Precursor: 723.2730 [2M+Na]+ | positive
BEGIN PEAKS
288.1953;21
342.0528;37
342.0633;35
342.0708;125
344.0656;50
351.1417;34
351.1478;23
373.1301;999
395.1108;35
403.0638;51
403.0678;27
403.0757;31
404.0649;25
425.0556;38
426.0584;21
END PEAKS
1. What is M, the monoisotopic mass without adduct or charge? 350.1413
2. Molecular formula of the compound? C16H22N4O3S
3. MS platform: Bruker timsTOF Pro 2
4. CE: 20 eV
5. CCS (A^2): 258.7
